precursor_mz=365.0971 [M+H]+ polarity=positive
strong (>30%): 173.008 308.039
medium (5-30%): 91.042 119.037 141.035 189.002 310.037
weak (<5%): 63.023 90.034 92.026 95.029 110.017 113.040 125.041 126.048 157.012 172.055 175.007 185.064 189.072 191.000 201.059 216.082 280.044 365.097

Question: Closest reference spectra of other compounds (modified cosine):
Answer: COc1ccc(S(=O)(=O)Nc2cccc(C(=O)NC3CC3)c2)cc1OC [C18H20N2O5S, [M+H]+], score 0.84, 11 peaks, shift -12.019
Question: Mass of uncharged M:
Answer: 364.0893
Question: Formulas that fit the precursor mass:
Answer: C17H17FN2O4S (+1.4 ppm), C17H14F2N2O5 (+7.5 ppm), C10H18ClN8O3P (-8.2 ppm), C18H8N10 (-9.7 ppm); 140 CHNOPSFCl formulas within 10 ppm
Question: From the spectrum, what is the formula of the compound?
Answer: C17H17FN2O4S
Question: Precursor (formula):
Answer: C17H18FN2O4S+
Question: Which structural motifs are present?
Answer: amide, methoxy, aniline nitrogen, sulfonamide, benzene ring, aryl fluoride
Question: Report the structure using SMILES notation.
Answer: C1CC1NC(=O)c1cccc(NS(=O)(=O)c2ccc(OC)cc2F)c1
Question: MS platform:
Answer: Bruker timsTOF Pro 2
Question: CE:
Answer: stepped 20/40/60 eV
Question: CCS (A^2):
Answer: 185.7
